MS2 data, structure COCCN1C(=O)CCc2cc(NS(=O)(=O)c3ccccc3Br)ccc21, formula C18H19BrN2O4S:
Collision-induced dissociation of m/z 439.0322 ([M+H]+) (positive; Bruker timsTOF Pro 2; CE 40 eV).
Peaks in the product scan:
146.0840 → 3 C9H10N2+
159.0924 → 3 C10H11N2+
160.0999 → 6 C10H12N2+
187.0871 → 8 C11H11N2O+
188.0951 → 100 C11H12N2O+
407.0050 → 7 C17H16BrN2O3S+
